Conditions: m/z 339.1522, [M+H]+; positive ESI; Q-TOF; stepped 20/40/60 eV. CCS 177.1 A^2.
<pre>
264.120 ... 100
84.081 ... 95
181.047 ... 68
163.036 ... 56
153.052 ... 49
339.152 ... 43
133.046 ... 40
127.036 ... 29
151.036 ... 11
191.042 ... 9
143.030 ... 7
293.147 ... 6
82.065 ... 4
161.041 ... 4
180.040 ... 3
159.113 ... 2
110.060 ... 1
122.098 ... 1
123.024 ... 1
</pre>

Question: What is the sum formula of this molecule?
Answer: C17H20F2N2O3
Question: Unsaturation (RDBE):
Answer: 8
Question: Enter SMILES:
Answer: CC1(NCC(=O)O)CCN(C(=O)C2CC2c2ccc(F)cc2F)C1
Question: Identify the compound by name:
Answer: 2-({1-[2-(2,4-difluorophenyl)cyclopropanecarbonyl]-3-methylpyrrolidin-3-yl}amino)acetic acid
